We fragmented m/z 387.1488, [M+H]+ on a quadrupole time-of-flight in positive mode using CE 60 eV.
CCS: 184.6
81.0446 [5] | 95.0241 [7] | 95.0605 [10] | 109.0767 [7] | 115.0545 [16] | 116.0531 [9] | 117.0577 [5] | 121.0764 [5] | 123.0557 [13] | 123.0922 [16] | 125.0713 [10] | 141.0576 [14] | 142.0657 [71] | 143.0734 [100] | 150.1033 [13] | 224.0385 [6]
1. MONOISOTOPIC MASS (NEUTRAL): 386.1413
2. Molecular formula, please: C19H22N4O3S
3. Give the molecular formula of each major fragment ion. 150.1033 C8H12N3+, 143.0734 C10H9N+, 142.0657 C10H8N+, 123.0922 C7H11N2+, 123.0557 C6H7N2O+
4. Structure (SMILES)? CCn1cc(C2CN(S(=O)(=O)c3ccc(C)c4ncccc34)CCO2)cn1
